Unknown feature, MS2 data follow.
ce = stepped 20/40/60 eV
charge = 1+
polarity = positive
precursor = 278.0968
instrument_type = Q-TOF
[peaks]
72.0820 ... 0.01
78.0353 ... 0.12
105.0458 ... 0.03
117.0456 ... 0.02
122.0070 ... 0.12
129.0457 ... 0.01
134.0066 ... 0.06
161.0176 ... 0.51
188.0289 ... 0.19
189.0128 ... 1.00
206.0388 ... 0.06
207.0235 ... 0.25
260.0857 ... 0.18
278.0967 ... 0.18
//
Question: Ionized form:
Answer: [M+H]+
Question: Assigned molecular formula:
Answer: C13H15N3O2S
Question: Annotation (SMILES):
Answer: C(C)C(CO)NC(=O)c1csc(-c2ccccn2)n1
Question: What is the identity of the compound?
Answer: N-[(2R)-1-hydroxybutan-2-yl]-2-(pyridin-2-yl)-1,3-thiazole-4-carboxamide
